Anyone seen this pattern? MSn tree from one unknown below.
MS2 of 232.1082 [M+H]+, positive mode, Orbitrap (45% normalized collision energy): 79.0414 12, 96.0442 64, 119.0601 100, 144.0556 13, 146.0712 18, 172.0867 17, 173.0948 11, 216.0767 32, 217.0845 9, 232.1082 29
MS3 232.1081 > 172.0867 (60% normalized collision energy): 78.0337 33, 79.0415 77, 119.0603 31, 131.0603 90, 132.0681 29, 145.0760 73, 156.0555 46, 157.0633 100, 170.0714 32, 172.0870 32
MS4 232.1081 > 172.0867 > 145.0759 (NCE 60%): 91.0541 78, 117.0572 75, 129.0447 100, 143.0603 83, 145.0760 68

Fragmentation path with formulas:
C12H14N3O2+ -(C2H4O2)-> C10H10N3+ -(CHN)-> C9H9N2+
{"formula": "C12H13N3O2", "smiles": "CC(C)c1cc(C(=O)O)nn1-c1ccncc1"}
